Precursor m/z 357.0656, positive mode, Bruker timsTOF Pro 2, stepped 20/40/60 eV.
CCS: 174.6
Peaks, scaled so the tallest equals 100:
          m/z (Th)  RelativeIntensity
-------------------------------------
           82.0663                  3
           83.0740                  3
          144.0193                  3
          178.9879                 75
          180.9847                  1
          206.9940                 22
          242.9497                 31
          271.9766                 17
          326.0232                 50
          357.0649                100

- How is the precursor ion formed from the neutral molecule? [M+H]+
- What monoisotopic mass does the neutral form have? 356.0573
- Any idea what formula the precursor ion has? C13H17ClF3N2O2S+
- Fragment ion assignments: 326.0232 C12H12ClF3NO2S+; 271.9766 C8H6ClF3NO2S+; 242.9497 C7H3ClF3O2S+; 83.0740 C5H9N+
- Peak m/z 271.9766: C8H6ClF3NO2S+
- NEUTRAL_LOSSES: CH5N (methylamine) to 326.0232
- Give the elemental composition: C13H16ClF3N2O2S
- Unsaturation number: 5
- Detected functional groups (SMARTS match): secondary amine; sulfonamide; benzene ring; piperidine; trifluoromethyl; aryl chloride
- In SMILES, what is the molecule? CNC1CCN(S(=O)(=O)c2ccc(C(F)(F)F)cc2Cl)CC1
- Chemical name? 1-[2-chloro-4-(trifluoromethyl)benzenesulfonyl]-N-methylpiperidin-4-amine
